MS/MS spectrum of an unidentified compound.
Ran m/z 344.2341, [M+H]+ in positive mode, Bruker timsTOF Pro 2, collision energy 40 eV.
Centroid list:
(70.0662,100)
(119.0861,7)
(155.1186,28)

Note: [M+H]+ assumed; M = 344.2341 - 1.0073 = 343.2268 Da.
My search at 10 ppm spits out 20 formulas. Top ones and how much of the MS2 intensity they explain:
C17H30FN3O3 -0.9 ppm, 100%
C20H29N3O2 +2.5 ppm, 100%
C13H26FN9O +7.0 ppm, 100%
C17H33N3O2S -7.4 ppm, 100%
Fragment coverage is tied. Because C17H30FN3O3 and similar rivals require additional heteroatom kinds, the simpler C20H29N3O2 is chosen (+2.5 ppm; RDBE 8).
Fragment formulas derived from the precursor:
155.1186 C8H15N2O+, loss of C12H15NO
119.0861 C9H11+, loss of C11H19N3O2
70.0662 C4H8N+, loss of C16H22N2O2; pyrrolinium (proline/pyrrolidine immonium)
Portions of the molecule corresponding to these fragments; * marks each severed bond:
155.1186 *N1CCCC1C(=O)NC1CC1
119.0861 *Cc1ccc(C)cc1C
70.0662 *C1CCCN1*
Candidate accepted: Cc1ccc(CC(C)NC(=O)N2CCCC2C(=O)NC2CC2)c(C)c1, C20H29N3O2.
